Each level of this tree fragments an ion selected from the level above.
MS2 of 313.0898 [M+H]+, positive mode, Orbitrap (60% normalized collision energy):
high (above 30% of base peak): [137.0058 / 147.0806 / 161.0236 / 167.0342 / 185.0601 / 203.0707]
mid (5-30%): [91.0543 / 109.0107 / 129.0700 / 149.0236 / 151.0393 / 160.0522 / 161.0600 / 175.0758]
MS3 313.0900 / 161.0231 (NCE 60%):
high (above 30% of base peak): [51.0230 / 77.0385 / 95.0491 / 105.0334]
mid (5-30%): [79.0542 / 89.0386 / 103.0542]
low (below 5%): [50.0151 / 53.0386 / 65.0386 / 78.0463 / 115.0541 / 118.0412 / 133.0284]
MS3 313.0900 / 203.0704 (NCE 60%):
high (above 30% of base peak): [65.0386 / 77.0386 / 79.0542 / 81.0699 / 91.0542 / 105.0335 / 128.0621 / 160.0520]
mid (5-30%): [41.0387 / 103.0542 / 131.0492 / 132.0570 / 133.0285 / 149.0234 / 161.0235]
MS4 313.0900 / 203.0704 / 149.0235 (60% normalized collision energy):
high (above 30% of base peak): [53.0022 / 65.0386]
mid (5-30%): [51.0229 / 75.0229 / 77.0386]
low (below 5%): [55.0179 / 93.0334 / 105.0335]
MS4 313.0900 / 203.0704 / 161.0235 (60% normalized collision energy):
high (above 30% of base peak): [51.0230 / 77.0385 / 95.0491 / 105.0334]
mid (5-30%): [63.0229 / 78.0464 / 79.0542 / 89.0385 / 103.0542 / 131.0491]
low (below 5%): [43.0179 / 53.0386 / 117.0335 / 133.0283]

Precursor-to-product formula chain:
C18H17O3S+, minus C9H12S gives C9H5O3+
C18H17O3S+, minus C6H6S gives C12H11O3+, minus C4H6 gives C8H5O3+
C18H17O3S+, minus C6H6S gives C12H11O3+, minus C3H6 gives C9H5O3+
1. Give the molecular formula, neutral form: C18H16O3S
2. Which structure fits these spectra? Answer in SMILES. c12ccc(C(=O)C=Cc3cccs3)c(O)c1C=CC(C)(C)O2
3. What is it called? SYP-5
